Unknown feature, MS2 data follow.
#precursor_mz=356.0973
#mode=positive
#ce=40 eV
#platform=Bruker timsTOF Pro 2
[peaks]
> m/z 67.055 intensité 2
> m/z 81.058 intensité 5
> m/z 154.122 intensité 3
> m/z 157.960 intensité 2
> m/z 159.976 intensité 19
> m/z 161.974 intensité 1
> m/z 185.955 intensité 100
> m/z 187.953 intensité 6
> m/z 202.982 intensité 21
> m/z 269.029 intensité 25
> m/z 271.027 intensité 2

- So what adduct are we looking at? [M+H]+
- Neutral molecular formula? C15H22BrN3O2
- Which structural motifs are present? amide; alcohol; tertiary amine; pyrrolidine; aryl bromide
- Structure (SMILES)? Cn1cc(Br)cc1C(=O)NC1CCCC1N1CCC(O)C1
